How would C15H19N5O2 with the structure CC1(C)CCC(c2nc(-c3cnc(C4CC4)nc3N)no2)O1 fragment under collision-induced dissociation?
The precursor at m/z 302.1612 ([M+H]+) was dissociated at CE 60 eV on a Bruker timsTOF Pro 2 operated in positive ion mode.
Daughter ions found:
67.030 10 C3H3N2+
68.050 11
77.039 4
79.055 13 C6H7+
81.071 24 C6H9+
90.034 3
94.041 35 C4H4N3+
106.041 7 C5H4N3+
117.045 11 C7H5N2+
121.052 6
133.051 5
134.048 6
134.072 5 C7H8N3+
144.056 16
148.063 9 C6H6N5+
159.067 10 C8H7N4+
161.083 100 C8H9N4+
176.093 15 C8H10N5+
177.078 8
204.089 3 C9H10N5O+
